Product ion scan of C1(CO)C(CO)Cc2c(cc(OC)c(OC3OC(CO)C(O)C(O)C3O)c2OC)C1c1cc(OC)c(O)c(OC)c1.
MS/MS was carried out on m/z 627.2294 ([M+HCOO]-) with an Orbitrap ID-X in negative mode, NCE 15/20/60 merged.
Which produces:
119.0500	4
135.0085	2
139.0398	3
145.0291	2
221.0813	3
327.0852	2
344.0878	8
358.1037	24
359.1114	45
373.1274	30
389.1223	6
419.1688	100
581.2222	3
